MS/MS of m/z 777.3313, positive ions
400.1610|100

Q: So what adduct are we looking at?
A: [2M+Na]+
Q: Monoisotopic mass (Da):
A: 377.1715
Q: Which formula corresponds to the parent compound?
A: C20H22F3N3O
Q: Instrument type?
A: Bruker timsTOF Pro 2
Q: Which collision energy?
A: 20 eV
Q: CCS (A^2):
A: 273.8
